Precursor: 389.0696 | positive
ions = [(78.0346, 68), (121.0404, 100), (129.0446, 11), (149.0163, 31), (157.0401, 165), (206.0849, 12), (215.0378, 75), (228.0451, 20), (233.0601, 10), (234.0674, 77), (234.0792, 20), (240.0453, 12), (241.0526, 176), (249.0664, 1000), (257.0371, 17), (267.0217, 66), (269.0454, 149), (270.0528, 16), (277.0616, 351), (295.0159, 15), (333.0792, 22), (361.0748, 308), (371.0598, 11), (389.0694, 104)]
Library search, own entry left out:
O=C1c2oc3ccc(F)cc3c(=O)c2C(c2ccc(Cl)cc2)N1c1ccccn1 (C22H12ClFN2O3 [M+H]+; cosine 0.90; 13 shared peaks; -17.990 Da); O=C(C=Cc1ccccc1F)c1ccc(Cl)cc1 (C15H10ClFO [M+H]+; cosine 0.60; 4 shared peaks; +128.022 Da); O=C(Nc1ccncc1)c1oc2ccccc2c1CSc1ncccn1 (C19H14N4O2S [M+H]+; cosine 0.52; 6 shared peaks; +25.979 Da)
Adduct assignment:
[M+H]+
Neutral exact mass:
388.0615
Formula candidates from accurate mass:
C22H13ClN2O3 (+2.2 ppm), C13H14F5N2O4P (+3.1 ppm), C18H17ClF3O2P (+4.2 ppm), C19H12F3N2O2P (+9.0 ppm); 209 CHNOPSFCl formulas within 10 ppm
What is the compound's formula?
C22H13ClN2O3
What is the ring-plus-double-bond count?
17
Inferred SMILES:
O=C1c2oc3ccccc3c(=O)c2C(c2ccc(Cl)cc2)N1c1ccccn1
Name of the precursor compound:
1-(4-chlorophenyl)-2-(pyridin-2-yl)-1H,2H,3H,9H-chromeno[2,3-c]pyrrole-3,9-dione
Instrument:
Bruker timsTOF Pro 2
Collision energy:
40 eV
CCS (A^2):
189.4
